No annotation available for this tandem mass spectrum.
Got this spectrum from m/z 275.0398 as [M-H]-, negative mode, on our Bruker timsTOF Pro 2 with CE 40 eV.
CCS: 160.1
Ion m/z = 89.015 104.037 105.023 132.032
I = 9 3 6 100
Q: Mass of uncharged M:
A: 276.0466
Q: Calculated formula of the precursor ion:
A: C14H9ClFN2O-
Q: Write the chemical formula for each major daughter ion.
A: 132.032 C7H4N2O-, 104.037 C6H4N2-
Q: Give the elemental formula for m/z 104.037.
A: C6H4N2-
Q: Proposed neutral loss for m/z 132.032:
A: C7H5ClF
Q: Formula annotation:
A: C14H10ClFN2O
Q: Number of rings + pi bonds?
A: 10
Q: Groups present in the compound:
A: nitrile, benzene ring, pyridine, aryl fluoride, aryl chloride
Q: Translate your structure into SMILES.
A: Cc1ccn(Cc2ccc(F)cc2Cl)c(=O)c1C#N
